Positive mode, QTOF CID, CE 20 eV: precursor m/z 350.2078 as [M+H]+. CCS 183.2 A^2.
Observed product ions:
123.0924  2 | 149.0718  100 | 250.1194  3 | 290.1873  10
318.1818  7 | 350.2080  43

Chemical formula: C18H27N3O4. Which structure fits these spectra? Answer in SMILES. CCOC1CC(NC(=O)c2cnn3c2CCCC3)(C(=O)OC)C1(C)C.
